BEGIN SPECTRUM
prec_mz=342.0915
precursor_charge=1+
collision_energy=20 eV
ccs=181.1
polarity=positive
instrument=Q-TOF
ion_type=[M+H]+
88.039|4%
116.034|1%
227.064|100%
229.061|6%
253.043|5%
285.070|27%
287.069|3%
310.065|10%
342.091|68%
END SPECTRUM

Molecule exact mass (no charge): 341.0834
Molecular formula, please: C17H15N3O3S
MS2 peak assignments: 310.065 C16H12N3O2S+, 253.043 C14H9N2OS+, 227.064 C13H11N2S+
Which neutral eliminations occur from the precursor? CH4O (methanol) to 310.065
Assigned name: methyl N-({[4-(naphthalen-2-yl)-1,3-thiazol-2-yl]carbamoyl}methyl)carbamate
Structure, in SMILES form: COC(=O)NCC(=O)Nc1nc(-c2ccc3ccccc3c2)cs1
